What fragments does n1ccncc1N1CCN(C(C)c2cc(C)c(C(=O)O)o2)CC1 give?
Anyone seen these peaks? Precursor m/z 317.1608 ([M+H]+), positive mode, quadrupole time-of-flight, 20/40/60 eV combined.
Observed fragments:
strong (>30%): 153.055 [C8H9O3+]
medium (5-30%): 77.039 [C6H5+] 79.055 [C6H7+] 107.050 [C7H7O+] 122.072 [C6H8N3+] 165.114 [C8H13N4+]
weak (<5%): 109.066 [C7H9O+]
CCS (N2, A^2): 173.1
